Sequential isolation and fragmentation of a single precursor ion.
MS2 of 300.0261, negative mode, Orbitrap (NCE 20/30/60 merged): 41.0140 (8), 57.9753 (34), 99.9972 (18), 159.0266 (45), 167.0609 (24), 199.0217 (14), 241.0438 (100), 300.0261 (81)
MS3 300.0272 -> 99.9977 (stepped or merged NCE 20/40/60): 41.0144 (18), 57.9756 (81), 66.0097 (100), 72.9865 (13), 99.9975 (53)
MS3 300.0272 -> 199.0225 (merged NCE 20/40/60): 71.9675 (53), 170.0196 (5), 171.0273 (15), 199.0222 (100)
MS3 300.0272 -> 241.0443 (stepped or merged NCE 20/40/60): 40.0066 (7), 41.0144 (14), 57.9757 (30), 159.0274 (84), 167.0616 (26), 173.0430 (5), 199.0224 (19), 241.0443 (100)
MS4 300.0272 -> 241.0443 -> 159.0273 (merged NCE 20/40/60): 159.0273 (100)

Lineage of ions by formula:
C14H10N3OS2- -(C12H8OS)-> C2H2N3S-
C14H10N3OS2- -(C2H3N3S)-> C12H7OS-
C14H10N3OS2- -(CHNS)-> C13H9N2OS- -(C3H2N2O)-> C10H7S-
Adduct: [M-H]-
Formula: C14H11N3OS2
Smiles: n1ncsc1NC(=O)CSc1ccc2ccccc2c1
